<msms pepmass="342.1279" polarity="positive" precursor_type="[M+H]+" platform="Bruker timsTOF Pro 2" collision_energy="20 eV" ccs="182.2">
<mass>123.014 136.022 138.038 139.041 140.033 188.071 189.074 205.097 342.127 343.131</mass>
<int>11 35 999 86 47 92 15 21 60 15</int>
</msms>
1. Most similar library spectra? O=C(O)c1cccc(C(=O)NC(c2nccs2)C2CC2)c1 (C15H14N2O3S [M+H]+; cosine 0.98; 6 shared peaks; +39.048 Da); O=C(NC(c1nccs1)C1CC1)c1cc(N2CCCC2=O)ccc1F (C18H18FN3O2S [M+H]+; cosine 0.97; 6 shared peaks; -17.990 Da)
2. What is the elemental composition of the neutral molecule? C18H19N3O2S
3. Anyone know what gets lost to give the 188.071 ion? C7H10N2S
4. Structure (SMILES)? c1(C(=O)NC(c2nccs2)C2CC2)cccc(N2CCCC2=O)c1
